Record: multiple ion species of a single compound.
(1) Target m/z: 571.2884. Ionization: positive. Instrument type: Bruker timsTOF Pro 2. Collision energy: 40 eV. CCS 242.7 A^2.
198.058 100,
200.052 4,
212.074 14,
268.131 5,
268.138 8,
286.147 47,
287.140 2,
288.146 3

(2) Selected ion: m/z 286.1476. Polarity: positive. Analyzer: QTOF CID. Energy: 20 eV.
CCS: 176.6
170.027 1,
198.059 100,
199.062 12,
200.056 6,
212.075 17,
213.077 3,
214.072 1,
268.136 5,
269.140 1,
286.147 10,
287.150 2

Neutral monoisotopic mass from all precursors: 285.1406 from 571.2884 as [2M+H]+; 285.1403 from 286.1476 as [M+H]+.
1. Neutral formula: C14H23NO3S
2. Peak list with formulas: from the [2M+H]+ precursor, 286.147 C14H24NO3S+; 268.138 C14H22NO2S+; 212.074 C10H14NO2S+; 198.058 C9H12NO2S+
3. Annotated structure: CCS(=O)(=O)c1ccc(NCC(O)C(C)(C)C)cc1
